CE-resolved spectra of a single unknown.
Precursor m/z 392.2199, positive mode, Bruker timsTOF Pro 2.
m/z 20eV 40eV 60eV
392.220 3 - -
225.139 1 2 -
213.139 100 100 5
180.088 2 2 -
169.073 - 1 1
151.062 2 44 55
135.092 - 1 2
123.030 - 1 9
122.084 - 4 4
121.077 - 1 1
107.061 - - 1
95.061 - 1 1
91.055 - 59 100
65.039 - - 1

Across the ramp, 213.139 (C14H17N2+) is the base peak at the low end and 91.055 (C7H7+) at the high end.
Precursor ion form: [M+H]+. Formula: C21H25N7O. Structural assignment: CC1(C)CN(C(=O)c2nc3n(n2)CCCN3)C1c1nccn1Cc1ccccc1.
